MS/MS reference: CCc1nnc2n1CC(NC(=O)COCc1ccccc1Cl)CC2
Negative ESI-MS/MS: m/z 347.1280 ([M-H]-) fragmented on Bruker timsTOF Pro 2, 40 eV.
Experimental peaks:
strong (>30%): 165.114
medium (5-30%): 148.087 110.073 124.088 109.064 207.122
weak (<5%): 146.070 133.065 175.086
